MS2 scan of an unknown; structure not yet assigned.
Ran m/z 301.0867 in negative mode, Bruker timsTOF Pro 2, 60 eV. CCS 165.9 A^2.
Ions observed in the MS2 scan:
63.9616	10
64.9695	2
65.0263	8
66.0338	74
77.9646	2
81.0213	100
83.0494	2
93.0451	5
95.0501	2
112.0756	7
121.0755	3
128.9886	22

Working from [M-H]-: M = 301.0867 + 1.0073 = 302.0940 Da.
Formula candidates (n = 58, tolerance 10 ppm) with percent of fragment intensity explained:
C10H12F2N6O3 +0.3 ppm, 94%
C12H18N2O5S +1.1 ppm, 100%
C10H20F2N2O2S2 +1.8 ppm, 97%
C9H19FN2O6S -2.7 ppm, 97%
C10H15FN6O2S -7.1 ppm, 100%
Fragment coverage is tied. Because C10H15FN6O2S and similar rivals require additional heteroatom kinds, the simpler C12H18N2O5S is chosen (+1.1 ppm; RDBE 5).
Fragment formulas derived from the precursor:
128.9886 C4H3NO2S-, loss of C8H14NO3
112.0756 C6H10NO-, loss of C6H7NO4S
66.0338 C4H4N-, loss of C8H13NO5S
63.9616 O2S-, loss of C12H17N2O3
Annotated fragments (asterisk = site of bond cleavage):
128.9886 *c1cc(S(*)(=O)=O)c[nH]1
112.0756 *NCC1(CCO*)CC1
66.0338 *c1c[nH]c(*)c1
Here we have 4-({[1-(2-methoxyethyl)cyclopropyl]methyl}sulfamoyl)-1H-pyrrole-2-carboxylic acid, C12H18N2O5S, whose SMILES is COCCC1(CNS(=O)(=O)c2c[nH]c(C(=O)O)c2)CC1.
